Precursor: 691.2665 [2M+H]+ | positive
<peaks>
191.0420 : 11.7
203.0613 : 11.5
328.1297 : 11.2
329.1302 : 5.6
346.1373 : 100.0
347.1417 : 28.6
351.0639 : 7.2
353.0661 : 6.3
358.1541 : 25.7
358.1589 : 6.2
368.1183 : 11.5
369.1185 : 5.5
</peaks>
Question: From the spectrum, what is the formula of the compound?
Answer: C15H18F3N3O3
Question: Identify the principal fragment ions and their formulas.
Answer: 346.1373 C15H19F3N3O3+
Question: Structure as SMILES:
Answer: Cc1nn(CC(F)(F)F)cc1C(=O)N1CCC2(CC1)CC2C(=O)O
Question: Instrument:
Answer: Bruker timsTOF Pro 2
Question: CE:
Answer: 40 eV
Question: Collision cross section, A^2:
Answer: 242.4
